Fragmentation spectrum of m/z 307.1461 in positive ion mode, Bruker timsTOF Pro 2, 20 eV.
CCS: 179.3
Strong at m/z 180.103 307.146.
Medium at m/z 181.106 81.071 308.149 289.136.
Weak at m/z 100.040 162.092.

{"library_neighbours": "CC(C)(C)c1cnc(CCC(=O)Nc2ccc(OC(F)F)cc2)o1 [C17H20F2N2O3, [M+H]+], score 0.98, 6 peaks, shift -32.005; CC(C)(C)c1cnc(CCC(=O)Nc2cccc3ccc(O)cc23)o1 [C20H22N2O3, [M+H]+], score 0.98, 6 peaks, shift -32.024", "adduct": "[M+H]+", "neutral_mass": "306.1380", "candidate_formulas": "C9H19FN8OS (+0.5 ppm), C16H19FN2O3 (+2.8 ppm), C16H22N2O2S (-4.5 ppm); 34 CHNOPSFCl formulas within 10 ppm", "formula": "C16H19FN2O3", "precursor_ion": "C16H20FN2O3+", "neutral_losses": "H2O (water) to 289.136", "groups": "amide; phenol; benzene ring; aryl fluoride", "smiles": "CC(C)(C)c1cnc(CCC(=O)Nc2ccc(O)cc2F)o1"}
